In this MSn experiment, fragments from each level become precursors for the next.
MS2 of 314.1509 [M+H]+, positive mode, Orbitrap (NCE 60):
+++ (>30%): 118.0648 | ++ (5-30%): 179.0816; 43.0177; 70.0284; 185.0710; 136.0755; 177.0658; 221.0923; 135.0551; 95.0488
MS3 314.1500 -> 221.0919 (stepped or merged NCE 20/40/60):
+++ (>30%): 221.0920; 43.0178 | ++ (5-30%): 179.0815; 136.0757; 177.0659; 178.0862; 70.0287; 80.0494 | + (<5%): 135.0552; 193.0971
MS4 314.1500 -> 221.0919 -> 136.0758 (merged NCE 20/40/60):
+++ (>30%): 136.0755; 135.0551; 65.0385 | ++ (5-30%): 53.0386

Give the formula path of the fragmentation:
C17H20N3O3+ -(C6H7N)-> C11H13N2O3+
Q: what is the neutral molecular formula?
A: C17H19N3O3
Q: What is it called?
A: 5-acetyl-6-methyl-4-(4-morpholinyl)-1-phenyl-2(1H)-pyrimidinone
Q: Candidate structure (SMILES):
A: CC(=O)c1c(N2CCOCC2)nc(=O)n(-c2ccccc2)c1C
